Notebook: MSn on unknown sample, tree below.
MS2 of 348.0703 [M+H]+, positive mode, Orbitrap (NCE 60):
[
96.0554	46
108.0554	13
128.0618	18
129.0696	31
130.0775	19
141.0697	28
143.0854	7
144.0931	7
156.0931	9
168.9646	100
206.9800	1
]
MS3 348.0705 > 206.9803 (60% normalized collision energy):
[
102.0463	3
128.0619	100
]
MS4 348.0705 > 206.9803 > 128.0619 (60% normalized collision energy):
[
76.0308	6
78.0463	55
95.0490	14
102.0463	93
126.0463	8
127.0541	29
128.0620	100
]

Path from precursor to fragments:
C16H19BrN3O+ -(C6H11N3O)-> C10H8Br+
Which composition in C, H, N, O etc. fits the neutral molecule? C16H18BrN3O
Structure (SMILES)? Brc1cccc(C2(CNc3ncccn3)CCOCC2)c1
